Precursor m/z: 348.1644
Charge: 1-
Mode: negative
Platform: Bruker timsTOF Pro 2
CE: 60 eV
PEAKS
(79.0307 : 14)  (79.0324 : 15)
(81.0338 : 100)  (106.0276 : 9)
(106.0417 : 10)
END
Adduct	[M-H]-
Formula	C17H21F2N5O
Precursor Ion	C17H20F2N5O-
Fragments	81.0338 C5H5O-, 79.0307 C4H3N2-
Groups	aniline nitrogen, urea, benzene ring, piperidine, pyrazole
Smiles	O=C(Nc1cnn(CC(F)F)c1)NC1CCCN(c2ccccc2)C1
